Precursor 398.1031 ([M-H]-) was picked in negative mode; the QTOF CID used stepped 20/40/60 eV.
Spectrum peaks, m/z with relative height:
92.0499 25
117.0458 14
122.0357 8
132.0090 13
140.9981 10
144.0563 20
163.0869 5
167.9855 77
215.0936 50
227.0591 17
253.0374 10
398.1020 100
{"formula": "C19H18ClN5O3", "smiles": "COc1ccc(Cl)cc1NC(=O)CN(C)C(=O)c1cnn(-c2ccccc2)n1"}
